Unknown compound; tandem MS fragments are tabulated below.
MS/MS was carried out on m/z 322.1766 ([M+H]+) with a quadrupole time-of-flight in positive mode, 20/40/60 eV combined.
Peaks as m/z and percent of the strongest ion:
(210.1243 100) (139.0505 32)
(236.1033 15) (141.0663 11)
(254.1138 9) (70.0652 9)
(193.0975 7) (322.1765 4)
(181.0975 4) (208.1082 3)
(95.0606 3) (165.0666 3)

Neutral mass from [M+H]+: 322.1766 - 1.0073 = 321.1693 Da.
Filtering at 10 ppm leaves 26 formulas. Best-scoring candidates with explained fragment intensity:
C16H23N3O4 +1.5 ppm, 100%
C10H24N7O3P +4.7 ppm, 93%
C9H20FN9O3 +6.3 ppm, 94%
C14H22F3N3O2 +9.1 ppm, 89%
With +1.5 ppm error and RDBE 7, C16H23N3O4 fits the fragments better than the alternatives.
Key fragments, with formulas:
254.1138 C11H16N3O4+, loss of C5H8
236.1033 C11H14N3O3+, loss of C5H10O
210.1243 C10H16N3O2+, loss of C6H8O2
141.0663 C6H9N2O2+, loss of C10H15NO2
139.0505 C6H7N2O2+, loss of C10H17NO2
Pieces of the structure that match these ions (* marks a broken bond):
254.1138 *OC(=O)N1CCCC(c2cc(C(=O)O)n(C)n2)C1
236.1033 *C(=O)N1CCCC(c2cc(C(=O)O)n(C)n2)C1
210.1243 *N1CCCC(c2cc(C(=O)O)n(C)n2)C1
141.0663 *C(*)c1cc(C(=O)O)n(C)n1
Taken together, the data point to Cn1nc(C2CCCN(C(=O)OC3CCCC3)C2)cc1C(=O)O (C16H23N3O4).
